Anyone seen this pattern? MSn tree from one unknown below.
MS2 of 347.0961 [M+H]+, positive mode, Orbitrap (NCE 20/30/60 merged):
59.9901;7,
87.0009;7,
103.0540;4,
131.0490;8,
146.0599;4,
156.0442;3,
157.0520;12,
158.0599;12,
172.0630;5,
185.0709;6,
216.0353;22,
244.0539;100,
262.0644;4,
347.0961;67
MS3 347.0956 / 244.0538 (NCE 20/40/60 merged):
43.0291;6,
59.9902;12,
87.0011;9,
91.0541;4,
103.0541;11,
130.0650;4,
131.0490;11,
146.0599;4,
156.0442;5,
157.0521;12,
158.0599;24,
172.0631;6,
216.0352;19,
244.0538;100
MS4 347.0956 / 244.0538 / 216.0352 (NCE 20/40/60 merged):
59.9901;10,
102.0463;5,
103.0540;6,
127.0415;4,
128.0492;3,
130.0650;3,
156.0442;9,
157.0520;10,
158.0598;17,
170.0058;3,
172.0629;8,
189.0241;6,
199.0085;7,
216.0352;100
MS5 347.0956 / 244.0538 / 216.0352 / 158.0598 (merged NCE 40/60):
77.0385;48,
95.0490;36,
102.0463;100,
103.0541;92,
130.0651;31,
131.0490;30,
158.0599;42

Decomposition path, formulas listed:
C19H15N4OS+, minus C7H5N gives C12H10N3OS+, minus CH2N gives C11H8N2OS+
FORMULA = C19H14N4OS
SMILES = Cc1c(-c2nnc3n2N=C(c2ccccc2)CS3)oc2ccccc12
